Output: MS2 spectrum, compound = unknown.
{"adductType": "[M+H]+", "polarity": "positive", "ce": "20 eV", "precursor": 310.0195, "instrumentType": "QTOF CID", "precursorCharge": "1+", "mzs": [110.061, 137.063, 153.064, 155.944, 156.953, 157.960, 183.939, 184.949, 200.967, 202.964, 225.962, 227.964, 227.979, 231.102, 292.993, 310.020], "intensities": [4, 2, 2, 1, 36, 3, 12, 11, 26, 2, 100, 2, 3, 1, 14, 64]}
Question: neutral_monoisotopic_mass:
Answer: 309.0113
Question: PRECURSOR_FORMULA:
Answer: C12H13BrN3O2+
Question: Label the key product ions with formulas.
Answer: 292.993 C12H10BrN2O2+; 225.962 C7H5BrN3O+; 156.953 C5H4BrN+
Question: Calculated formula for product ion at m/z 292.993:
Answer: C12H10BrN2O2+
Question: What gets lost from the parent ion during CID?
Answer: H3N (ammonia) to 292.993
Question: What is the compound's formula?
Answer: C12H12BrN3O2
Question: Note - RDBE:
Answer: 8
Question: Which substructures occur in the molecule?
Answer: pyridine; aryl bromide
Question: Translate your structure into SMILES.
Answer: Brc1cncc(-c2nc(C3CCOCC3)no2)c1
Question: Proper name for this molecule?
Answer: 3-bromo-5-[3-(oxan-4-yl)-1,2,4-oxadiazol-5-yl]pyridine
